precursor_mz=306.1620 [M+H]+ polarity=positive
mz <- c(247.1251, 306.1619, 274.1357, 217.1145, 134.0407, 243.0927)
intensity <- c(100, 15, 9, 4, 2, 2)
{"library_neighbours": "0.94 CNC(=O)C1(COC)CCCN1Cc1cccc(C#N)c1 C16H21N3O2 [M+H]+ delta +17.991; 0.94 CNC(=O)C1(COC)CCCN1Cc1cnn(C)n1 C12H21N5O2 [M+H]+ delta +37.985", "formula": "C16H20FN3O2", "groups": "amide; methoxy; tertiary amine; nitrile; benzene ring; pyrrolidine; aryl fluoride", "smiles": "CNC(=O)C1(COC)CCCN1Cc1ccc(F)c(C#N)c1", "instrument": "Bruker timsTOF Pro 2", "collision_energy": "20 eV", "ccs": "174.4"}
